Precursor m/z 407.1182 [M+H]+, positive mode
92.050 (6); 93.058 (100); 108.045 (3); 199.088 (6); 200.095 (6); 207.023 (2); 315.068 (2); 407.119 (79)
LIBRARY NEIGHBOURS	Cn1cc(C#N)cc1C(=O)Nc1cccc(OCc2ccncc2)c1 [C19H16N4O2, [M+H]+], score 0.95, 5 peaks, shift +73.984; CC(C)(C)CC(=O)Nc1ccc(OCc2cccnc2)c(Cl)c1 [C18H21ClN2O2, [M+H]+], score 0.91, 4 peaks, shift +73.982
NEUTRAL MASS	406.1100
FORMULA	C21H18N4O3S
GROUPS	aniline nitrogen, sulfonamide, benzene ring, pyridine, pyrazole
SMILES	O=S(=O)(Nc1ccc(OCc2ccncc2)cc1)c1cnn(-c2ccccc2)c1
INSTRUMENT	Bruker timsTOF Pro 2
COLLISION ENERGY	stepped 20/40/60 eV
CCS	188.8
